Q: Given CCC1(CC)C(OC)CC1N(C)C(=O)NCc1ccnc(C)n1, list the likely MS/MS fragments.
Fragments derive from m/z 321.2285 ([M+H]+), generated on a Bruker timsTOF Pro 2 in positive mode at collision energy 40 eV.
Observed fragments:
# >30%
122.072 [C6H8N3+] 150.067 [C7H8N3O+]
# 5-30%
67.055 [C5H7+] 95.061 [C5H7N2+] 107.061 [C6H7N2+] 109.102 [C8H13+]
# <5%
71.050 [C4H7O+] 81.045 [C4H5N2+] 81.070 [C6H9+] 99.081 [C6H11O+] 102.055
CCS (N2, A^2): 181.9
